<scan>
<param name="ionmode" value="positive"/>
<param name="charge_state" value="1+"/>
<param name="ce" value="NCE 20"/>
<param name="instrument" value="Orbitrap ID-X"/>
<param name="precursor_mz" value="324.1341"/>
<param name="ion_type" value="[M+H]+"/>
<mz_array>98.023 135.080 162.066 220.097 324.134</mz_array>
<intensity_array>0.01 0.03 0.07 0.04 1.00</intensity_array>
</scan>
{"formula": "C18H17N3O3", "smiles": "CCOc1ccc(CC(=O)Nc2cc(-c3cccnc3)no2)cc1", "name": "2-(4-ETHOXYPHENYL)-N-[3-(PYRIDIN-3-YL)-1,2-OXAZOL-5-YL]ACETAMIDE"}
